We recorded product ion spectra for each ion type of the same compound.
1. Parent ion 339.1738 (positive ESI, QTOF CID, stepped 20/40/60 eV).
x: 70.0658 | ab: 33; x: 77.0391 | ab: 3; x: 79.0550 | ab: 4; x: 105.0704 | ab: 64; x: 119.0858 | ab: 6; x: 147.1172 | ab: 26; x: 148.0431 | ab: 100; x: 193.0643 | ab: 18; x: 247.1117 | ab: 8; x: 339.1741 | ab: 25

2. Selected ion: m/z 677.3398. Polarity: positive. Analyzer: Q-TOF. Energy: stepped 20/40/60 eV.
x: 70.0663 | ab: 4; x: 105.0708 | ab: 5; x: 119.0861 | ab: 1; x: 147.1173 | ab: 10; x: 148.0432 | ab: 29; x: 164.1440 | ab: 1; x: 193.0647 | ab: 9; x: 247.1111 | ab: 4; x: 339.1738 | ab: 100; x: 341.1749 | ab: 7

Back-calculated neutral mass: 338.1665 from 339.1738 as [M+H]+; 338.1663 from 677.3398 as [2M+H]+.
Give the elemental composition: C17H26N2O3S. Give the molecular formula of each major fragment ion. from the [M+H]+ precursor, 247.1117 C10H19N2O3S+, 193.0643 C6H13N2O3S+, 148.0431 C5H10NO2S+, 147.1172 C11H15+, 70.0658 C4H8N+. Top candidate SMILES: Cc1ccc(C(C)(C)CNC(=O)C2CCCN2S(C)(=O)=O)cc1. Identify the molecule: 1-methanesulfonyl-N-[2-methyl-2-(4-methylphenyl)propyl]pyrrolidine-2-carboxamide.
